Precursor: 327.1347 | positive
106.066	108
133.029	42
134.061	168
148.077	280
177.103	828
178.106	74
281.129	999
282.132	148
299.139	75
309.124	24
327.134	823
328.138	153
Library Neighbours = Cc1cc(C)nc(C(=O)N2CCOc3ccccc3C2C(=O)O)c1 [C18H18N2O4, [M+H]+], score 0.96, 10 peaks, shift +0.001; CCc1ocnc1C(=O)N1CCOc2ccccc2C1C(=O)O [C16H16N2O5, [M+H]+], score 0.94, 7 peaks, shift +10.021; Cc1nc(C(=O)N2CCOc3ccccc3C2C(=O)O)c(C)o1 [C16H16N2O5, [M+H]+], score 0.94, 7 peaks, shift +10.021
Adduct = [M+H]+
Formula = C18H18N2O4
Fragments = 299.139 C17H19N2O3+, 281.129 C17H17N2O2+, 177.103 C10H13N2O+, 148.077 C9H10NO+, 134.061 C8H8NO+, 133.029 C8H5O2+, 106.066 C7H8N+
Smiles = Cc1cnc(C(=O)N2CCOc3ccccc3C2C(=O)O)cc1C
Instrument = Bruker timsTOF Pro 2
Collision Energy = 20 eV
Ccs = 175.8
